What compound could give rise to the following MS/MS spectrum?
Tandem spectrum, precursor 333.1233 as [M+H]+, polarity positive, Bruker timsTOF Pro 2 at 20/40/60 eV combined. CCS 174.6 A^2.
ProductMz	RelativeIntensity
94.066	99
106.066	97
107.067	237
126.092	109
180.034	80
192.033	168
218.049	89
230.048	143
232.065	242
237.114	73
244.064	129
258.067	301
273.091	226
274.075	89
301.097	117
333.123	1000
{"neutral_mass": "332.1152", "formula": "C15H17ClN6O", "groups": "methoxy; aniline nitrogen; nitrile; pyridine; pyrrolidine; aryl chloride", "smiles": "Cc1nc(N2CC(OC)C(c3cn(C)nn3)C2)c(Cl)cc1C#N"}
